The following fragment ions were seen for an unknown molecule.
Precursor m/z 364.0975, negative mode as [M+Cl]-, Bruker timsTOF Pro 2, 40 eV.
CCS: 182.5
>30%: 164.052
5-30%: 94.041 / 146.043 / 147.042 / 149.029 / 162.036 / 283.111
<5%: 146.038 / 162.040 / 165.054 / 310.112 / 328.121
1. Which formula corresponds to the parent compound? C16H16FN5O2
2. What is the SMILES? N1C(=O)CC(C(=O)NCCNc2cnccn2)c2ccc(F)cc21
